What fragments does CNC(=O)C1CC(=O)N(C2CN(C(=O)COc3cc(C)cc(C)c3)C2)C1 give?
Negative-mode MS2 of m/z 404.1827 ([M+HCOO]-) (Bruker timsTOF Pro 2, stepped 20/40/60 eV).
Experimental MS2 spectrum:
- over 30%: 112.0403 [C5H6NO2-]
- 5 to 30%: 404.1843 358.1768 [C19H24N3O4-] 84.0463 [C4H6NO-]
- up to 5%: 121.0643 [C8H9O-]
